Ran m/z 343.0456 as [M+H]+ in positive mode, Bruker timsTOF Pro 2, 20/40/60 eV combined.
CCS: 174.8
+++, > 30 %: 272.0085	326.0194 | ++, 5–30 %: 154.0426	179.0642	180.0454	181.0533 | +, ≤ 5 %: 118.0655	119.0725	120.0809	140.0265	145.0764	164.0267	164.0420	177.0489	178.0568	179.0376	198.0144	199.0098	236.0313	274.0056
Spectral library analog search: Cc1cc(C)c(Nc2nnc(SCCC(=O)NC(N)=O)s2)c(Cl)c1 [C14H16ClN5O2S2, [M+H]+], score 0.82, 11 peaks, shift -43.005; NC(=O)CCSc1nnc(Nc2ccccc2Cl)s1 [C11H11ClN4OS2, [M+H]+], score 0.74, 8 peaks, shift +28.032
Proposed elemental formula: C13H15ClN4OS2
Assign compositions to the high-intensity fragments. 326.0194 C13H13ClN3OS2+; 272.0085 C10H11ClN3S2+
Which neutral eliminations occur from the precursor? H3N (ammonia) to 326.0194
Report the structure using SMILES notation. Cc1cc(C)c(Nc2nnc(SCCC(N)=O)s2)c(Cl)c1
